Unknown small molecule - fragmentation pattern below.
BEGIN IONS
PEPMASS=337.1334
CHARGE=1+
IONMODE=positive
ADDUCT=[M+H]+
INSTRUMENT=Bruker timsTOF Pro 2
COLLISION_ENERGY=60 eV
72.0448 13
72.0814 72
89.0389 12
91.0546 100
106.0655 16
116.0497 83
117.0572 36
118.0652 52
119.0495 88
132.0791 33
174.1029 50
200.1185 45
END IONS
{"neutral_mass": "336.1256", "precursor_ion": "C15H21N4O3S+", "fragments": "174.1029 C10H12N3+, 91.0546 C7H7+, 89.0389 C7H5+, 72.0814 C4H10N+, 72.0448 C3H6NO+", "formula": "C15H20N4O3S", "rdbe": "8", "groups": "amide; benzene ring", "smiles": "Cc1ccccc1-c1nnc(S(=O)(=O)C(C)C(=O)N(C)C)n1C", "name": "N,N-dimethyl-2-{[4-methyl-5-(2-methylphenyl)-4H-1,2,4-triazol-3-yl]sulfonyl}propanamide"}
